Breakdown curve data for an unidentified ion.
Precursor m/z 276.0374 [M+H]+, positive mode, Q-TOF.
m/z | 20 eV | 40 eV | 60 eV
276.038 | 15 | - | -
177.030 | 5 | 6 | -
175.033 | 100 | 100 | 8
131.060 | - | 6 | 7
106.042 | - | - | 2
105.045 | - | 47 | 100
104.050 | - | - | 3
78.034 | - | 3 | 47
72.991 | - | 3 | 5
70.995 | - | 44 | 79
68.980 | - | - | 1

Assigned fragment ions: 175.033 C9H7N2S+, 78.034 C5H4N+. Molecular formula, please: C11H9N5S2. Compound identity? N-{[2-(pyridin-2-yl)-1,3-thiazol-4-yl]methyl}-1,3,4-thiadiazol-2-amine. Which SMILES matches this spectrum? n1csc(NCc2csc(-c3ccccn3)n2)n1.
